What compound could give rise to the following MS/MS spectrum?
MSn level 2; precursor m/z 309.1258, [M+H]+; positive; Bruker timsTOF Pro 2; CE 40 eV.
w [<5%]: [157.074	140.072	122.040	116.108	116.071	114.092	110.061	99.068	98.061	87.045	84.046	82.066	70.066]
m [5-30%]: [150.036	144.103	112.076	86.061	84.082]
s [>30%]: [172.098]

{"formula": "C15H17FN2O4", "smiles": "O1C(C)CN(Cc2nc3ccc(F)cc3o2)CC1C(=O)OC", "name": "methyl (6R)-4-[(6-fluoro-1,3-benzoxazol-2-yl)methyl]-6-methylmorpholine-2-carboxylate"}
